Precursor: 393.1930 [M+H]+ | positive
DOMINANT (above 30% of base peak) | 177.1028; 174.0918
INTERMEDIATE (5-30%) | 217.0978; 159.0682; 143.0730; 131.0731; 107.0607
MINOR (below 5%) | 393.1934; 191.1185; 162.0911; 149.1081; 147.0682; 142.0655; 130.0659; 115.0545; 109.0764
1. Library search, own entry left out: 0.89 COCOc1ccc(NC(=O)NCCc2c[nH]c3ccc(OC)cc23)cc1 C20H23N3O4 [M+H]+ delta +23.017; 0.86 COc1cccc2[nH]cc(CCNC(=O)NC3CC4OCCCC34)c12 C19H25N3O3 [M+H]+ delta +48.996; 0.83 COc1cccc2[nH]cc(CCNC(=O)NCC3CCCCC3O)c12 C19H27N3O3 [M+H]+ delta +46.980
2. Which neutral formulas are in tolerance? C22H24N4O3 (+2.3 ppm), C20H26F2N4S (+2.8 ppm), C19H34ClO4P (-6.6 ppm), C17H32F4OS2 (+6.8 ppm), C15H29FN6OS2 (+7.4 ppm); 91 CHNOPSFCl formulas within 10 ppm
3. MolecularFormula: C22H24N4O3
4. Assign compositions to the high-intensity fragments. 217.0978 C12H13N2O2+; 177.1028 C10H13N2O+; 174.0918 C11H12NO+; 143.0730 C10H9N+; 131.0731 C9H9N+; 130.0659 C9H8N+; 109.0764 C6H9N2+; 107.0607 C6H7N2+
5. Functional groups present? amide, methoxy, urea, benzene ring, indole
6. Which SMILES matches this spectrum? COc1ccc2[nH]cc(CCNC(=O)Nc3ccc(NC(=O)C4CC4)cc3)c2c1
7. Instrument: Bruker timsTOF Pro 2
8. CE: stepped 20/40/60 eV
9. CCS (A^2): 197.9
